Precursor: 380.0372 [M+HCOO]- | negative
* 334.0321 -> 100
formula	C13H15ClFNO4S
smiles	O=C(O)CCC1CCCN1S(=O)(=O)c1cc(F)ccc1Cl
instrument	Orbitrap ID-X
collision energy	NCE 15
